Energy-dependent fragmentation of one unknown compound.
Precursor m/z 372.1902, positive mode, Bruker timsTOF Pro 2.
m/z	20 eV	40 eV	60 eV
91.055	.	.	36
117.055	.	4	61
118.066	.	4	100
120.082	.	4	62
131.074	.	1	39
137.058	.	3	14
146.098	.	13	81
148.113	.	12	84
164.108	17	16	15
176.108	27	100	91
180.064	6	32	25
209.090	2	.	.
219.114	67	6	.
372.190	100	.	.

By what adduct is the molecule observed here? [M+H]+. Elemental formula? C18H24F3N3O2. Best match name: N-{[2-(morpholin-4-yl)phenyl]methyl}-3-(trifluoromethyl)piperidine-1-carboxamide. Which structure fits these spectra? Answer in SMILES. O=C(NCc1ccccc1N1CCOCC1)N1CCCC(C(F)(F)F)C1.
